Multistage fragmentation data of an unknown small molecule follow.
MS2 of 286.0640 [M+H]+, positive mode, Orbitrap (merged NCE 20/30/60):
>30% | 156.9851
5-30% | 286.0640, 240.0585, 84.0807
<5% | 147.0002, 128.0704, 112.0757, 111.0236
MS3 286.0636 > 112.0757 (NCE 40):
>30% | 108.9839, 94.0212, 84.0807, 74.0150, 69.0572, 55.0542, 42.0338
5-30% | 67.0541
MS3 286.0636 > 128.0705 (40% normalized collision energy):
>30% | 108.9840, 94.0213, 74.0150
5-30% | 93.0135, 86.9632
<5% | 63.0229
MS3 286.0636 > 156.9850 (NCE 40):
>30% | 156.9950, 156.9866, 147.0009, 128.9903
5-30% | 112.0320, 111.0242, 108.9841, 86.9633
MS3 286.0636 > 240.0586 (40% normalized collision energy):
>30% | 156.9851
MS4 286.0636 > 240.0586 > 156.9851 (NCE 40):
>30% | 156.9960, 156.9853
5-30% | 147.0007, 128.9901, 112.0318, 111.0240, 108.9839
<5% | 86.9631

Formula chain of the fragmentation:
C13H14ClFNO3+ -(C7H4ClFO2)-> C6H10NO+
C13H14ClFNO3+ -(C7H4ClFO)-> C6H10NO2+
C13H14ClFNO3+ -(C6H11NO2)-> C7H3ClFO+
C13H14ClFNO3+ -(CH2O2)-> C12H12ClFNO+ -(C5H9N)-> C7H3ClFO+
1. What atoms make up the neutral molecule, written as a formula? C13H13ClFNO3
2. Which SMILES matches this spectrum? CC1(C(=O)O)CCN(C(=O)c2ccc(Cl)cc2F)C1
